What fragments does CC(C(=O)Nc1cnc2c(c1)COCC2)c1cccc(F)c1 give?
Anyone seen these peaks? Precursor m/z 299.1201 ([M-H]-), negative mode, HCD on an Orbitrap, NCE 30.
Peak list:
299.1200	19	C17H16FN2O2-
149.0716	6	C8H9N2O-
137.0403	8	C8H6FO-
123.0611	100	C8H8F-
119.0297	5	C8H4F-
117.0342	5	C8H5O-
109.0454	4	C7H6F-
95.0297	4	C6H4F-
